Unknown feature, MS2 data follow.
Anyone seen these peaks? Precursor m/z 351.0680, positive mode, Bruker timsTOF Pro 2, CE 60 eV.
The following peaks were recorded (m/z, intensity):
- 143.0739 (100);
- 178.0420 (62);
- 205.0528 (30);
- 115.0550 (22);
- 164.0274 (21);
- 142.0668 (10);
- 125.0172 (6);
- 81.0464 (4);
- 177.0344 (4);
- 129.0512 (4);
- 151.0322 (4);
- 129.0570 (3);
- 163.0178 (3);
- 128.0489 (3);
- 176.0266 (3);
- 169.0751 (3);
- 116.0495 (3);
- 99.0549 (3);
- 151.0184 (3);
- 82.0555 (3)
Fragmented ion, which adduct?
[M+H]+
Molecular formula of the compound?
C15H15ClN4O2S
Output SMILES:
Cn1cc(S(=O)(=O)N2CCn3c(cc4ccc(Cl)cc43)C2)cn1
